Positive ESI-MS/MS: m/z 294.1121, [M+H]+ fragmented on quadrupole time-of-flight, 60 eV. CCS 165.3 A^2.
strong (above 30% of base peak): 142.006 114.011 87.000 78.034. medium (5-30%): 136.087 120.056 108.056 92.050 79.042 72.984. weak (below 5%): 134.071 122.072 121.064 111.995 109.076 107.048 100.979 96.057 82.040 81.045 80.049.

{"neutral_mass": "293.1043", "precursor_ion": "C13H17ClN5O+", "fragments": "142.006 C6H5ClNO+, 136.087 C7H10N3+, 120.056 C6H6N3+, 114.011 C5H5ClN+, 108.056 C5H6N3+, 92.050 C6H6N+, 79.042 C5H5N+, 78.034 C5H4N+", "formula": "C13H16ClN5O", "rdbe": "8", "groups": "amide, piperidine, aryl chloride", "smiles": "Cn1cc(Cl)cc1C(=O)N1CCCCC1c1nc[nH]n1"}
